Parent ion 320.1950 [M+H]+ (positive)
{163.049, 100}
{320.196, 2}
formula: C15H24F3N3O
precursor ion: C15H25F3N3O+
fragments: 163.049 C6H6F3N2+
smiles: CC(C)C1(CO)CCCN(Cc2cnn(C)c2C(F)(F)F)C1
name: (1-{[1-methyl-5-(trifluoromethyl)-1H-pyrazol-4-yl]methyl}-3-(propan-2-yl)piperidin-3-yl)methanol
instrument: Bruker timsTOF Pro 2
collision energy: 40 eV
ccs: 168.0
